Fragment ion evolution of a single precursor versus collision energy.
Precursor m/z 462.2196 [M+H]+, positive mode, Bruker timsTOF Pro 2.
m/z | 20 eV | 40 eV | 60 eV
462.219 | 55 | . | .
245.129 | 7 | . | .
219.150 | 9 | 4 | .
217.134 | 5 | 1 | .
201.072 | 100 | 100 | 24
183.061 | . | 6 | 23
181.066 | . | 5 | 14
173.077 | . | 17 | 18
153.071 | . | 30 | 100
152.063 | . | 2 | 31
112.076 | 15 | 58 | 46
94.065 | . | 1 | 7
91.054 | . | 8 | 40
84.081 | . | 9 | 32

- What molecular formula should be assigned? C27H28FN3O3
- Structure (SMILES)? O=C(NCc1ccccc1)C1CCN(C(=O)NCc2ccccc2Oc2ccc(F)cc2)CC1
